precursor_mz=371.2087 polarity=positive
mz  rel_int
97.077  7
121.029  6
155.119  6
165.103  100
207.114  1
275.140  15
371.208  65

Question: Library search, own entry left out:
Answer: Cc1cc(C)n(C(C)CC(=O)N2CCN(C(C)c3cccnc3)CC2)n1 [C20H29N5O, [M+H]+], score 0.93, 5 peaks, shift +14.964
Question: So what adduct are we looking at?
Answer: [M+H]+
Question: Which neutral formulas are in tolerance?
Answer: C20H26N4O3 (+2.5 ppm), C10H24F6N8 (-3.8 ppm), C20H29ClF2N2 (+7.3 ppm); 55 CHNOPSFCl formulas within 10 ppm
Question: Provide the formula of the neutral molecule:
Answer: C20H26N4O3
Question: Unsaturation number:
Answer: 10
Question: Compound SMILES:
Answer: Cc1cc(C)n(C(C)CC(=O)N2CCN(C(=O)c3ccc(O)cc3)CC2)n1
Question: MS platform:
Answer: Bruker timsTOF Pro 2
Question: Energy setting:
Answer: 20 eV
Question: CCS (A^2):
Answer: 186.3
